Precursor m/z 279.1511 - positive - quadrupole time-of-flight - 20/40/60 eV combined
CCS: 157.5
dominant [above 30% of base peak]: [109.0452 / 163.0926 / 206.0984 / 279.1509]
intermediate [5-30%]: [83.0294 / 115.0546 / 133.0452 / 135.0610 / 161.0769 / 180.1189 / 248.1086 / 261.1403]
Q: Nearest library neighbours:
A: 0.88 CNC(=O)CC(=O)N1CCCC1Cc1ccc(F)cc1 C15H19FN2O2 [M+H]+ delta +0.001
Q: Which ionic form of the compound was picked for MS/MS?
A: [M+H]+
Q: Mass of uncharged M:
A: 278.1431
Q: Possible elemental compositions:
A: C16H23O2P (+0.9 ppm), C15H19FN2O2 (+2.8 ppm), C18H18N2O (+6.9 ppm), C8H16F2N8O (+8.3 ppm), C12H23FN2O2S (-9.4 ppm); 14 CHNOPSFCl formulas within 10 ppm
Q: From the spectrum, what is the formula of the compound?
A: C15H19FN2O2
Q: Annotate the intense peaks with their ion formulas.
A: 261.1403 C15H18FN2O+, 206.0984 C12H13FNO+, 163.0926 C11H12F+, 135.0610 C9H8F+, 109.0452 C7H6F+
Q: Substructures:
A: amide, benzene ring, pyrrolidine, aryl fluoride
Q: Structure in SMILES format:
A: CNC(=O)CC(=O)N1CCC(Cc2ccc(F)cc2)C1
Q: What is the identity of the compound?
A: 3-{3-[(4-fluorophenyl)methyl]pyrrolidin-1-yl}-N-methyl-3-oxopropanamide
